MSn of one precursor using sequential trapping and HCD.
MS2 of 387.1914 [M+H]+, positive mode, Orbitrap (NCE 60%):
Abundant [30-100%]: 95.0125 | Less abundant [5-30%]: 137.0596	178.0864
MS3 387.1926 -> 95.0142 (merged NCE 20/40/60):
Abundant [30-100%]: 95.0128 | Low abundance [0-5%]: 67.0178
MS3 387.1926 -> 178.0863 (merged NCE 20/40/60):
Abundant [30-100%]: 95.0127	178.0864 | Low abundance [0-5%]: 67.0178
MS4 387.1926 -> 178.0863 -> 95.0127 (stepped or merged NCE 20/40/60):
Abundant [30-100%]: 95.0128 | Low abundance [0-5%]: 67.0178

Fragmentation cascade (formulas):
C21H27N2O5+ -(C11H15NO3)-> C10H12NO2+ -(C5H9N)-> C5H3O2+
Give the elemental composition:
C21H26N2O5
Candidate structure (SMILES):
CCOc1ccc(CNC(=O)C2CCCCN2C(=O)c2ccco2)cc1OC
